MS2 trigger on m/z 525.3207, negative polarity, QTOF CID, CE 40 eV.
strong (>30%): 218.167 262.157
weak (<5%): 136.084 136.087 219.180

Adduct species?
[2M-H]-
What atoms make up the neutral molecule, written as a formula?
C14H21N3O2
Predicted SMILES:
CC(C)c1nccc(N2CCCCC2CC(=O)O)n1
Library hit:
2-{1-[2-(propan-2-yl)pyrimidin-4-yl]piperidin-2-yl}acetic acid
